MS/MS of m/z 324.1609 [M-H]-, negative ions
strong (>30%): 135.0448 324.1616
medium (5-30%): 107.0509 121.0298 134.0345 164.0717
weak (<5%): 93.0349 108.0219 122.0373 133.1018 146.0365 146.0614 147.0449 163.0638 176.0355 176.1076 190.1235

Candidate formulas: C20H23NO3 (+1.2 ppm), C18H25F2NS (+1.8 ppm), C12H27N3O5S (+3.2 ppm), C15H23F4NO2 (+5.2 ppm); 31 CHNOPSFCl formulas within 10 ppm. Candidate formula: C20H23NO3. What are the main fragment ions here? 164.0717 C9H10NO2-, 147.0449 C9H7O2-, 135.0448 C8H7O2-, 121.0298 C7H5O2-, 107.0509 C7H7O-. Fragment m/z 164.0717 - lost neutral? C11H12O. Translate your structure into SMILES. CCCC(C(=O)N1CCOc2ccc(O)cc2C1)c1ccccc1. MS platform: Bruker timsTOF Pro 2. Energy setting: 20/40/60 eV combined. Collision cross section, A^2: 182.3.
